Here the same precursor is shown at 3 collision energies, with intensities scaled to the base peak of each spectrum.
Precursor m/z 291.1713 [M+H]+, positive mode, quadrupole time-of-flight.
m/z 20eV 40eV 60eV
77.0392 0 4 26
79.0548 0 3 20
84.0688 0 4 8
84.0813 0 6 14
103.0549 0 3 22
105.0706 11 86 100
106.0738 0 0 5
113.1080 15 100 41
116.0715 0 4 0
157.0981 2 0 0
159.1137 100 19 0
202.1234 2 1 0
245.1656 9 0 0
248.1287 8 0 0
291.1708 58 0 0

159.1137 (C7H15N2O2+) dominates at low energy and 105.0706 (C8H9+) at high energy.
Determine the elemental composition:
C16H22N2O3
Give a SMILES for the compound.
O=C(O)C(C)N1CCN(C(=O)Cc2ccc(C)cc2)CC1
